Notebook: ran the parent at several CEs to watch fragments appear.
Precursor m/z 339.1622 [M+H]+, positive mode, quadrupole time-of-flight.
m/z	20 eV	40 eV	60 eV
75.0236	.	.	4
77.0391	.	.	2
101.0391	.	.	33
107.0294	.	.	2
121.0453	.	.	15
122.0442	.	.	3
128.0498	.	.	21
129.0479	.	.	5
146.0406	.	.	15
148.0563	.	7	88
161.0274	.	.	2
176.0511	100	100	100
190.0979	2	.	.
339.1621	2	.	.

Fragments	176.0511 C10H7FNO+, 148.0563 C9H7FN+, 146.0406 C9H5FN+, 128.0498 C9H6N+
Formula	C19H19FN4O
Smiles	c1cc(C2CCN(C(=O)c3cn(C)c4ccc(F)cc34)CC2)ncn1
